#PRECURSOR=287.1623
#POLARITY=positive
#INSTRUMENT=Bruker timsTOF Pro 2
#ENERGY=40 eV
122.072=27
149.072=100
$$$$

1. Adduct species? [M+H]+
2. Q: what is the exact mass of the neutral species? 286.1542
3. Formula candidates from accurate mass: C11H19FN6O2 (-1.1 ppm), C14H18N6O (+2.8 ppm), C12H23N4O2P (-2.9 ppm), C10H23FN2O6 (+3.5 ppm), C10H24ClFN4O2 (-7.5 ppm); 20 CHNOPSFCl formulas within 10 ppm
4. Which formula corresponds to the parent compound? C14H18N6O
5. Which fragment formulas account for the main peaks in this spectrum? 149.072 C8H9N2O+, 122.072 C6H8N3+
6. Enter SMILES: Cn1nc(C(=O)NC2CCCn3ncnc32)cc1C1CC1
